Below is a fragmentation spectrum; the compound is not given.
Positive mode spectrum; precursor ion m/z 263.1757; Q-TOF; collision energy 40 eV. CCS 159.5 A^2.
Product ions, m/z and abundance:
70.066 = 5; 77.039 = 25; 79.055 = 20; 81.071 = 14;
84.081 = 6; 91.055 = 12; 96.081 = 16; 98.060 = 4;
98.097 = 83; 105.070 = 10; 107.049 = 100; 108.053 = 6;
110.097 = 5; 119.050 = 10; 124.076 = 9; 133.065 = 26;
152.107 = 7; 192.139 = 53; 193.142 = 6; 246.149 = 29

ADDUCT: [M+H]+
FORMULA: C15H22N2O2
SMILES: C1CCN(C(=O)CCN)CC1COc1ccccc1
